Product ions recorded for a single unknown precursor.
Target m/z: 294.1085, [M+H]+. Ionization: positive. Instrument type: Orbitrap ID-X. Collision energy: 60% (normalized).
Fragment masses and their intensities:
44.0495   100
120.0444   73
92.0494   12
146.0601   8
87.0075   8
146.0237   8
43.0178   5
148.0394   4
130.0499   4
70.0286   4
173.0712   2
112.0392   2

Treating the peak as [M+H]+ leaves a neutral of 294.1085 - 1.0073 = 293.1012 Da.
5 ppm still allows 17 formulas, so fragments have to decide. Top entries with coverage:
C13H15N3O5 +0.2 ppm, 100%
C12H21FNO2PS -0.8 ppm, 86%
C11H17F2N3O2S +0.9 ppm, 91%
C14H11N7O -4.4 ppm, 89%
C14H16FN3OS +4.8 ppm, 89%
The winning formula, C13H15N3O5, shows a +0.2 ppm deviation and RDBE 8.
With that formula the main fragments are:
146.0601 C9H8NO+, loss of C4H8N2O4
120.0444 C7H6NO+, loss of C6H10N2O4
92.0494 C6H6N+, loss of C7H10N2O5
87.0075 C3H3O3+, loss of C10H13N3O2
44.0495 C2H6N+, loss of C11H10N2O5
Top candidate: 3-[[1-(2-carbamoylanilino)-1-oxopropan-2-yl]amino]-3-oxopropanoic acid, C13H15N3O5, SMILES CC(NC(=O)CC(=O)O)C(=O)Nc1ccccc1C(N)=O
Molecule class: Benzenoids / Benzene and substituted derivatives
